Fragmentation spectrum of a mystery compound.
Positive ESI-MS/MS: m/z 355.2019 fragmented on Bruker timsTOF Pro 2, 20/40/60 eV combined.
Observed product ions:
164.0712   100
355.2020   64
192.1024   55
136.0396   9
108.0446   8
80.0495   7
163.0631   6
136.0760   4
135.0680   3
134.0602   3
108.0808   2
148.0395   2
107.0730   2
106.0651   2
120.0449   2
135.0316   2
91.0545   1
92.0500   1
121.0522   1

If [M+H]+ is correct, the neutral compound is 355.2019 - 1.0073 = 354.1946 Da.
Filtering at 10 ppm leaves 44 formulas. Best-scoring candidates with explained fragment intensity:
C21H26N2O3 +0.8 ppm, 100%
C18H27FN2O4 -2.4 ppm, 100%
C15H27N6O2P +3.7 ppm, 100%
C14H23FN8O2 +5.1 ppm, 100%
Parsimony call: C21H26N2O3 (+0.8 ppm, RDBE 10) beats C18H27FN2O4, which covers the fragments equally but needs more heteroatom kinds.
Given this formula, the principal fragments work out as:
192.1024 C11H14NO2+, loss of C10H13NO
164.0712 C9H10NO2+, loss of C12H17NO
163.0631 C9H9NO2+, loss of C12H18NO
136.0760 C8H10NO+, loss of C13H17NO2
136.0396 C7H6NO2+, loss of C14H21NO
135.0680 C8H9NO+, loss of C13H18NO2
108.0446 C6H6NO+, loss of C15H21NO2
Substructures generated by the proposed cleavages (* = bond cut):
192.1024 *C(=O)c1ccc(N(CC)CC)cc1O
Taken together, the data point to CCN(CC)c1ccc(C(=O)N2CCOC(c3ccccc3)C2)c(O)c1 (C21H26N2O3).
